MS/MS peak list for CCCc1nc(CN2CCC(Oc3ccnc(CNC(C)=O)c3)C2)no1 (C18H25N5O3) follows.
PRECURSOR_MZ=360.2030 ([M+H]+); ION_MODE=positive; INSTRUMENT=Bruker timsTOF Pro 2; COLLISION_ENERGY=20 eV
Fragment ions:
82.065:9[C5H8N+] 124.087:12[C6H10N3+] 167.082:15[C8H11N2O2+] 194.129:100[C10H16N3O+] 248.139:8[C13H18N3O2+] 360.203:40[C18H26N5O3+]
Ion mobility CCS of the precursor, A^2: 186.6
